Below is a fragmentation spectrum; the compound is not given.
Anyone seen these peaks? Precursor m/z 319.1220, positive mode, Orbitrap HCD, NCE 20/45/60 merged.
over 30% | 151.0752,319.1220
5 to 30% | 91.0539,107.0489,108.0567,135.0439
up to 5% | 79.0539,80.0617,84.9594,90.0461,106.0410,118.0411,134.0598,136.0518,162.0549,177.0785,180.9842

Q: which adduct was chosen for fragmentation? [M+H]+
What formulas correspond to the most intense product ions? 151.0752 C9H11O2+; 135.0439 C8H7O2+; 107.0489 C7H7O+
Elemental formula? C15H18N4O2S
Give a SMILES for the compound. c12nnc(C(C)C)n1nc(Cc1ccc(OC)c(OC)c1)s2
